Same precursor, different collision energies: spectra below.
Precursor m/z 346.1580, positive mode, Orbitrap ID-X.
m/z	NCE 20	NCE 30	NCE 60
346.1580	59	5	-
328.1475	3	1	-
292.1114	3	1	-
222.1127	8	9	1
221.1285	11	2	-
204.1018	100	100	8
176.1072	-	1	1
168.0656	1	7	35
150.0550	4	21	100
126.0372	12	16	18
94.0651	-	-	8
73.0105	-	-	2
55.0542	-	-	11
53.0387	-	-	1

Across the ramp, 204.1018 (C12H14NO2+) is the base peak at the low end and 150.0550 (C8H8NO2+) at the high end.
What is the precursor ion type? [M+H]+. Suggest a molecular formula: C18H23N3O2S. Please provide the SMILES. Cc1nc(CCNC(=O)c2c(C)cc(C)n(CC3CC3)c2=O)cs1.
